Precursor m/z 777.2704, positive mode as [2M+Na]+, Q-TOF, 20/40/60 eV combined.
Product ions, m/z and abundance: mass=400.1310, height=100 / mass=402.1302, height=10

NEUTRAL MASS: 377.1409
FORMULA: C18H23N3O4S
